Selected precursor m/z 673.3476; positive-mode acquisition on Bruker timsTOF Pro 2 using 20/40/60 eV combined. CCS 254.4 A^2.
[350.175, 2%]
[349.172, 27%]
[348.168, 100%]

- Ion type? [2M+Na]+
- What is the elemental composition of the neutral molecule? C19H23N3O2
- What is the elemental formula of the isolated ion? C38H46N6NaO4+
